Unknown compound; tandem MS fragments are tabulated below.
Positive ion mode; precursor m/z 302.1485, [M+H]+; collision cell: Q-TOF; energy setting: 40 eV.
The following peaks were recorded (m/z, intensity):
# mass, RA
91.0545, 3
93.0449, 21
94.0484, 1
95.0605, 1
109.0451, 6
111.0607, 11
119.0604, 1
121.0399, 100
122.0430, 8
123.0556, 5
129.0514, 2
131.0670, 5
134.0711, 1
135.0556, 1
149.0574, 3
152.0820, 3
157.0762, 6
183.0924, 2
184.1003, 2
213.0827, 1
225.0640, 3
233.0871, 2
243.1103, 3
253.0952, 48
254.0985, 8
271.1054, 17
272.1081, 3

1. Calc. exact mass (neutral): 301.1402
2. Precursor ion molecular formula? C14H19F3N3O+
3. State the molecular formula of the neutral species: C14H18F3N3O
4. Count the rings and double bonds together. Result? 6
5. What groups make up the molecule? amide, aniline nitrogen, pyridine, trifluoromethyl
6. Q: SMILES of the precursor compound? CNC(=O)c1cccnc1NC1CCCC(C(F)(F)F)C1
